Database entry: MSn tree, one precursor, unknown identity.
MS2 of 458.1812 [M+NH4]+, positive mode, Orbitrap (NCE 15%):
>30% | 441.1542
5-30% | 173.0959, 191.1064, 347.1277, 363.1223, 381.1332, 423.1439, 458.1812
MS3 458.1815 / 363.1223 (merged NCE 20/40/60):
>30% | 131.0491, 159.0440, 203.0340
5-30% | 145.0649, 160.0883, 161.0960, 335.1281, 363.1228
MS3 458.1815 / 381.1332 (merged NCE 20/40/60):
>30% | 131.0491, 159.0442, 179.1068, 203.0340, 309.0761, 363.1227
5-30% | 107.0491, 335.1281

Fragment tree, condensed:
C24H28NO8+, minus C2H9NO3 gives C22H19O5+
C24H28NO8+, minus C2H7NO2 gives C22H21O6+
Question: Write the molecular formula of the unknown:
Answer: C24H24O8
Question: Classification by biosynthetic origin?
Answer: Shikimates and Phenylpropanoids > Lignans > Neolignans
Question: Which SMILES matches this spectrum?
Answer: COC(=O)C1(Cc2ccc(O)c(CC3OC3(C)C)c2)OC(=O)C(O)=C1c1ccc(O)cc1
Question: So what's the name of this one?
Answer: Butyrolactone III
Question: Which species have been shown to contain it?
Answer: Aspergillus terreus
